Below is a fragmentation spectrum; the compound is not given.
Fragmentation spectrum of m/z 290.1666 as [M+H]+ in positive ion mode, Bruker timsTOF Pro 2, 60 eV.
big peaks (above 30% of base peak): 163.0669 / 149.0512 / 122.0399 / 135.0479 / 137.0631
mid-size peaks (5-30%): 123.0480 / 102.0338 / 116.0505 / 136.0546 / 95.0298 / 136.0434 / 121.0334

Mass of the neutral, [M+H]+ basis: 290.1666 - 1.0073 = 289.1593 Da
Candidates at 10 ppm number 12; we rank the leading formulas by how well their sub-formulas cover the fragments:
C16H20FN3O +1.0 ppm, 100%
C11H23N5O2S +7.2 ppm, 84%
C15H25ClFNO -5.3 ppm, 53%
C9H17F2N9 +6.3 ppm, 46%
C14H25FNO2P -4.7 ppm, 25%
m/z 95.0298 unexplained by C11H23N5O2S; explained by C16H20FN3O as C6H4F+.
Assigned: C16H20FN3O; ppm error +1.0; rings + double bonds 8.
Assign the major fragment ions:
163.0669 C9H8FN2+, loss of C7H13NO
149.0512 C8H6FN2+, loss of C8H15NO
137.0631 C8H8FN+, loss of C8H13N2O
135.0479 C8H6FN+, loss of C8H15N2O
123.0480 C7H6FN+, loss of C9H15N2O
122.0399 C7H5FN+, loss of C9H16N2O
102.0338 C7H4N+, loss of C9H17FN2O
Answer: 4-[4-(2,2-dimethylpropanoyl)piperazin-1-yl]-3-fluorobenzonitrile; C16H20FN3O; CC(C)(C)C(=O)N1CCN(c2ccc(C#N)cc2F)CC1
